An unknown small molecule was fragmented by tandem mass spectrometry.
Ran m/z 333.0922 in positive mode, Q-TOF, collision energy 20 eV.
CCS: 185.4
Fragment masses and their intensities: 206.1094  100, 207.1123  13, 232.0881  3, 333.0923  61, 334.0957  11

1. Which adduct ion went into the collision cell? [M+H]+
2. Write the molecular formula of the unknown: C16H14ClFN4O
3. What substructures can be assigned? amide; benzene ring; imidazole; aryl fluoride; aryl chloride
4. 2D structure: Cc1nccn1-c1ccc(CNC(=O)c2cc(Cl)c[nH]2)cc1F
